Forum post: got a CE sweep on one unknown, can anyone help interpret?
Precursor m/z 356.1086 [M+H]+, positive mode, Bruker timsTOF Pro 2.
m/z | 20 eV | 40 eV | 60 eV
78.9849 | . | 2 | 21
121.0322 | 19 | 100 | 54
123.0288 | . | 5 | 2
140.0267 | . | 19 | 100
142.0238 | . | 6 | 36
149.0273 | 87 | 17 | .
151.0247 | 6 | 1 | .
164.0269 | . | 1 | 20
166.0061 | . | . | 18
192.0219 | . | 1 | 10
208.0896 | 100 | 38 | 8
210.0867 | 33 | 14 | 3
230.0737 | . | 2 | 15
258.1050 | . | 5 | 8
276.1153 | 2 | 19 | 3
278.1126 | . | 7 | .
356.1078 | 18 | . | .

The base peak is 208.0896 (C12H15ClN+) when the collision energy is low and 140.0267 (C7H7ClN+) when it is high.
formula: C17H22ClNO3S
smiles: C12(CCCC1)CN(C(=O)CCCS(C)(=O)=O)c1c(Cl)cccc12
name: 1-{7'-chloro-1',2'-dihydrospiro[cyclopentane-1,3'-indol]-1'-yl}-4-methanesulfonylbutan-1-one
